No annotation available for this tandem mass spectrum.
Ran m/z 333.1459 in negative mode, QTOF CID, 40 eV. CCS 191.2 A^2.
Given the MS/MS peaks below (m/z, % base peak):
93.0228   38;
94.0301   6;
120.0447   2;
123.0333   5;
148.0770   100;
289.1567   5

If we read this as [M-H]-, the neutral should be 333.1459 + 1.0073 = 334.1532 Da.
Even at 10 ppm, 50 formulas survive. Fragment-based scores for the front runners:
C17H22N2O5 +0.9 ppm, 100%
C10H22N8O3S -1.1 ppm, 100%
C14H23FN2O6 -2.5 ppm, 100%
C12H23ClN6O3 +3.5 ppm, 100%
Coverage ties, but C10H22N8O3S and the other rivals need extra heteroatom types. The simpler C17H22N2O5 is right (+0.9 ppm; RDBE 8).
Which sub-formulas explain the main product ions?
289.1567 C16H21N2O3-, loss of carbon dioxide (CO2)
148.0770 C9H10NO-, loss of C8H11NO4
123.0333 C6H5NO2-, loss of C11H16NO3
94.0301 C5H4NO-, loss of C12H17NO4
93.0228 C5H3NO-, loss of C12H18NO4
Suggested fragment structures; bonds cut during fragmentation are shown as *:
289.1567 *C(NC(=O)c1ccnc(OC2CCC2)c1)C1CCCOC1
148.0770 *c1ccnc(OC2CCC2)c1
123.0333 *Oc1cc(C(*)=O)ccn1
94.0301 *Oc1cc(*)ccn1
Correct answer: O=C(NC(C(=O)O)C1CCCOC1)c1ccnc(OC2CCC2)c1 with formula C17H22N2O5
